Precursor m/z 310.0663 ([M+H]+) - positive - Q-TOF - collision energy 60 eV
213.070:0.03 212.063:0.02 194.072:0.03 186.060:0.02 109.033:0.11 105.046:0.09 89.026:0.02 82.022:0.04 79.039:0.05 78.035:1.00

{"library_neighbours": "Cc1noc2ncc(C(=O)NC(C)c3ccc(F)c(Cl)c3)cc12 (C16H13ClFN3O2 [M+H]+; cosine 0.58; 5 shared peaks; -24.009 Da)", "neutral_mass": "309.0583", "formula": "C13H12FN3O3S", "smiles": "CS(=O)(=O)Nc1cc(NC(=O)c2ccccn2)ccc1F", "name": "N-(4-fluoro-3-methanesulfonamidophenyl)pyridine-2-carboxamide"}
